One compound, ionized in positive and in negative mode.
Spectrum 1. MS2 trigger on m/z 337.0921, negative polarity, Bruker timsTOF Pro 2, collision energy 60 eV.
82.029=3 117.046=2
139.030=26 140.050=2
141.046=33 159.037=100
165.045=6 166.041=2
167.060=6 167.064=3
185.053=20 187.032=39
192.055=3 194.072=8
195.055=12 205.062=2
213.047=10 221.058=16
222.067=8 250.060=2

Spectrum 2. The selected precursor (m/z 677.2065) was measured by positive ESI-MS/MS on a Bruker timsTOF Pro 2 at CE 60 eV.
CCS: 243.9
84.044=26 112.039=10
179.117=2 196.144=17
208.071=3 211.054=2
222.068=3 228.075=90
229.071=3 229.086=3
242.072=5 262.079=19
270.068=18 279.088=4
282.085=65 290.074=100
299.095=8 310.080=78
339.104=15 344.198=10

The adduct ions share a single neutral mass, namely 338.0994 from 337.0921 as [M-H]-; 338.0996 from 677.2065 as [2M+H]+.
{"formula": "C15H13F3N4O2", "fragments": "from the [2M+H]+ precursor, 310.080 C14H11F3N3O2+, 290.074 C14H10F2N3O2+, 282.085 C13H11F3N3O+, 228.075 C10H9F3N3+, 84.044 C4H6NO+", "name": "5-oxo-N-[1-phenyl-5-(trifluoromethyl)-1H-pyrazol-4-yl]pyrrolidine-3-carboxamide", "smiles": "O=C1CC(C(=O)Nc2cnn(-c3ccccc3)c2C(F)(F)F)CN1"}
